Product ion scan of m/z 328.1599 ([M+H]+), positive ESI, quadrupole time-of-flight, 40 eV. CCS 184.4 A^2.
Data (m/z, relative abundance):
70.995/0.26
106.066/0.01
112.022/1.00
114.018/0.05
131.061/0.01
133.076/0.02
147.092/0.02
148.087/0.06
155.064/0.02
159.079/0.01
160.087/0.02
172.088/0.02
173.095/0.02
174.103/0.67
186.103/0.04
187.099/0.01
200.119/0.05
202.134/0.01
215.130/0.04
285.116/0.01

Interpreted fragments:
200.119 C12H14N3+; 186.103 C11H12N3+; 174.103 C10H12N3+; 148.087 C8H10N3+; 112.022 C5H6NS+
What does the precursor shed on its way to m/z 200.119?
C5H8N2S
Candidate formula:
C17H21N5S
DBE:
10
Report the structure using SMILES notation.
Cc1cc(C)c(C#N)c(N2CCN(Cc3csc(C)n3)CC2)n1
Name:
4,6-dimethyl-2-{4-[(2-methyl-1,3-thiazol-4-yl)methyl]piperazin-1-yl}pyridine-3-carbonitrile
